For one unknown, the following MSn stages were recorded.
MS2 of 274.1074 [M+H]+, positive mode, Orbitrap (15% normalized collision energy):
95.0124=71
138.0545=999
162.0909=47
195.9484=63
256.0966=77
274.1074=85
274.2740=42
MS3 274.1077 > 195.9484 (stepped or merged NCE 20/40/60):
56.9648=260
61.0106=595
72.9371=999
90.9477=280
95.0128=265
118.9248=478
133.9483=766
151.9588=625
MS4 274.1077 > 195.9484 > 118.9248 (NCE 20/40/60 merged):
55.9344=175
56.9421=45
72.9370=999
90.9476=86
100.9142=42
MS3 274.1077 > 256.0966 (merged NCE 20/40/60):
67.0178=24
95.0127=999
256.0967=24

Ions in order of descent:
C15H16NO4+ -(H2O)-> C15H14NO3+
{"formula": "C15H15NO4", "smiles": "O=C(c1ccoc1)N1CCOc2ccccc2C1CO"}
